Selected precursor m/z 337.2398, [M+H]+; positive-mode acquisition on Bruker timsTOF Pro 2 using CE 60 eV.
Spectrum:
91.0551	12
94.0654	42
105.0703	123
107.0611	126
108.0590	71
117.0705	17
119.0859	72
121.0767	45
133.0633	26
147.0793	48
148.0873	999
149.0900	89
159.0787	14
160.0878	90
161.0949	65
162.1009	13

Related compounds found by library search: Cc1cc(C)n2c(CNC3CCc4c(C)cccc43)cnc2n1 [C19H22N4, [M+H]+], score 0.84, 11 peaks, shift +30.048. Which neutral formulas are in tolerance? C18H29FN4O (0.0 ppm), C21H28N4 (+3.4 ppm), C19H38Cl2 (-7.5 ppm), C15H33ClN4O2 (+9.9 ppm); 17 CHNOPSFCl formulas within 10 ppm. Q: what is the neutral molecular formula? C21H28N4. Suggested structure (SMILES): Cc1cccc(C(NCc2cnc3nc(C)cc(C)n23)C(C)(C)C)c1.
